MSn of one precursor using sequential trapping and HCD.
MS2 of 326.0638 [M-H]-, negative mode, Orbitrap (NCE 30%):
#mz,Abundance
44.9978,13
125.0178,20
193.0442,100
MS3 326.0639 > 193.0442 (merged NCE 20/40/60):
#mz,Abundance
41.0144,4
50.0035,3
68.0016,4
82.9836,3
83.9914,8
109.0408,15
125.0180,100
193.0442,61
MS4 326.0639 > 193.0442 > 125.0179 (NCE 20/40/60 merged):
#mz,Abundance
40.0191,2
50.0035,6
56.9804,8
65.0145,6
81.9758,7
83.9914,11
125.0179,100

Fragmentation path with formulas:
C13H16N3O3S2- -(C4H7NO2S)-> C9H9N2OS- -(C4H4O)-> C5H5N2S-
Candidate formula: C13H17N3O3S2
Annotation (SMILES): O=C(Nc1nc2c(s1)CN(S(=O)(=O)C1CC1)CC2)C1CC1
